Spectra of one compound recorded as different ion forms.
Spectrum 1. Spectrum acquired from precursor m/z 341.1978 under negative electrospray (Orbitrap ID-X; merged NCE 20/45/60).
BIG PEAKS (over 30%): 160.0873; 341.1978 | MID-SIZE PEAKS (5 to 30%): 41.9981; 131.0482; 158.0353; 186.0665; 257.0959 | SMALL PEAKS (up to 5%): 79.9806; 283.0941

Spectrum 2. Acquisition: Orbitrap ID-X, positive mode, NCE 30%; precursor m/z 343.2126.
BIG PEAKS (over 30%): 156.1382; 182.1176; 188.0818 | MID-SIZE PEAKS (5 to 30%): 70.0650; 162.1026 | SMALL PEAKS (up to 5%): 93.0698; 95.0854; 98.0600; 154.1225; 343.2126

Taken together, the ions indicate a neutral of 342.2051 from 341.1978 as [M-H]-, 342.2053 from 343.2126 as [M+H]+.
FORMULA: C19H26N4O2
FRAGMENTS: from the [M+H]+ precursor, 188.0818 C10H10N3O+, 182.1176 C10H16NO2+, 162.1026 C9H12N3+, 156.1382 C9H18NO+, 70.0650 C4H8N+
SMILES: c1cc2cnn(CC)c2cc1NC(=O)N1CCCC1C1CCOCC1
